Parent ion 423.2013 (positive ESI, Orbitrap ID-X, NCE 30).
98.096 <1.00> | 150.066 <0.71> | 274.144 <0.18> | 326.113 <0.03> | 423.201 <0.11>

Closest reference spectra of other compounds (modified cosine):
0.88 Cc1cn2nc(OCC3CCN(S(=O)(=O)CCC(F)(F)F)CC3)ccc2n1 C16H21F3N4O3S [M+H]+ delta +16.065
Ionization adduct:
[M+H]+
Which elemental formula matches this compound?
C23H26N4O4
Determine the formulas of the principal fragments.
274.144 C16H20NO3+; 150.066 C7H8N3O+; 98.096 C6H12N+
How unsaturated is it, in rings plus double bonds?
13
Assigned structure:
c1ccc2c(c1)OC(CC(=O)N1CCC(COc3ccc4nc(C)cn4n3)CC1)CO2
